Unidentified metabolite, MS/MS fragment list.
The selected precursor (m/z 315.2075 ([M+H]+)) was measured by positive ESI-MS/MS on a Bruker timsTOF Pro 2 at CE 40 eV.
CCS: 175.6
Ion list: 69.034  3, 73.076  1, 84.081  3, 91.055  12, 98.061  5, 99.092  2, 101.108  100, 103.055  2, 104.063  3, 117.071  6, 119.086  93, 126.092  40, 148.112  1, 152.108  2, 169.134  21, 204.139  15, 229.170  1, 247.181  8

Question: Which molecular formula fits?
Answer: C19H26N2O2
Question: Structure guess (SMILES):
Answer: CCc1ccc(CC(=O)N2CCCN(C(=O)C3CC3)CC2)cc1
Question: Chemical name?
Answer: 1-(4-cyclopropanecarbonyl-1,4-diazepan-1-yl)-2-(4-ethylphenyl)ethan-1-one
